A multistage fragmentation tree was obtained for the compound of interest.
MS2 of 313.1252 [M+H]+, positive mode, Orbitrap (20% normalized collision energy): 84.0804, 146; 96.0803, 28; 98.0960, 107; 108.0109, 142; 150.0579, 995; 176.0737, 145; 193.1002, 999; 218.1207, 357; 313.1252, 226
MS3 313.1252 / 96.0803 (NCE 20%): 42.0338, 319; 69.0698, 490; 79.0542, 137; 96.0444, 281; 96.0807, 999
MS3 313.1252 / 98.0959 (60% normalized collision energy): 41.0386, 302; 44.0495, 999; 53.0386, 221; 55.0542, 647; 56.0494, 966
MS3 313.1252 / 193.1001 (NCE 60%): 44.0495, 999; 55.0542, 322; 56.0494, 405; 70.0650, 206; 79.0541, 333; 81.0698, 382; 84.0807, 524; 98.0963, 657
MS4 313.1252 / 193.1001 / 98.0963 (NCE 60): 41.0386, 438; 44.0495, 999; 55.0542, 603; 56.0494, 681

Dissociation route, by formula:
C11H25N2O4S2+, minus C5H15NO4S2 gives C6H10N+
C11H25N2O4S2+, minus C5H13NO4S2 gives C6H12N+
C11H25N2O4S2+, minus C4H8O2S gives C7H17N2O2S+, minus CH5NO2S gives C6H12N+
Question: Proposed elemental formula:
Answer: C11H24N2O4S2
Question: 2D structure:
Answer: CCCCS(=O)(=O)N1CCCCC1CNS(C)(=O)=O
